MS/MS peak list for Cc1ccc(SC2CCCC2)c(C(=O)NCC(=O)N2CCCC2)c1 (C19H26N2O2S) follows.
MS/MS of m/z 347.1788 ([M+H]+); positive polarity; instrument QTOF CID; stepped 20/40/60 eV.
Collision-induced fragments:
276.105 40 C15H18NO2S+
219.084 26 C13H15OS+
201.074 100 C13H13S+
186.050 23 C12H10S+
185.042 8 C12H9S+
175.058 13 C11H11S+
171.027 10 C11H7S+
168.094 14
163.059 9 C10H11S+
151.022 23 C8H7OS+
123.027 9 C7H7S+
72.081 33 C4H10N+
CCS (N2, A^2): 187.4
